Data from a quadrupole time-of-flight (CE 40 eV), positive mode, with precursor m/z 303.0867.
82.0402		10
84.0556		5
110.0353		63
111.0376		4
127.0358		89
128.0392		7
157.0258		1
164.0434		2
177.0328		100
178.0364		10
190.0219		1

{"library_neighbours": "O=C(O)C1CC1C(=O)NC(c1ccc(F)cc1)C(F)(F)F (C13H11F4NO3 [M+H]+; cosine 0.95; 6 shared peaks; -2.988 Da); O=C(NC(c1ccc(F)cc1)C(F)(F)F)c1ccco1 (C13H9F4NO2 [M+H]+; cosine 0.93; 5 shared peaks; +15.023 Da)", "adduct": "[M+H]+", "formula": "C12H10F4N4O", "fragments": "177.0328 C8H5F4+; 110.0353 C4H4N3O+; 82.0402 C3H4N3+", "groups": "urea; benzene ring; pyrazole; trifluoromethyl; aryl fluoride", "smiles": "O=C(Nc1cc[nH]n1)NC(c1ccc(F)cc1)C(F)(F)F"}
